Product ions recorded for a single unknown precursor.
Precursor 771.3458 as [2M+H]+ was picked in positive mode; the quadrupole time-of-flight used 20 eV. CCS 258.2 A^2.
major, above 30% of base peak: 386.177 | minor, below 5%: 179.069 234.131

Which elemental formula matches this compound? C22H24FNO4. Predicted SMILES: CC(NC(=O)C1(c2ccc(F)cc2)CCCC1)c1ccc(OCC(=O)O)cc1.
